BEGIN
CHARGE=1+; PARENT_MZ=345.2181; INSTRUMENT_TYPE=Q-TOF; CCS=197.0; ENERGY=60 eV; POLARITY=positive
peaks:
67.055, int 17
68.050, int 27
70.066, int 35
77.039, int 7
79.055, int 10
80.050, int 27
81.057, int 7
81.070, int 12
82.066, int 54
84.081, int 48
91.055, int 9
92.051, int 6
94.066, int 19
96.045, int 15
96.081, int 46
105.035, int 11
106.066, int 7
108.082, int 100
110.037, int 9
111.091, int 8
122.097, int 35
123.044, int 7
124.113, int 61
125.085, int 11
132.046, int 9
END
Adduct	[M+H]+
Formula	C20H28N2O3
Smiles	O=C(COc1ccc(OCC2CC2)cc1)NC1CCN(C2CC2)CC1
Name	2-[4-(cyclopropylmethoxy)phenoxy]-N-(1-cyclopropylpiperidin-4-yl)acetamide
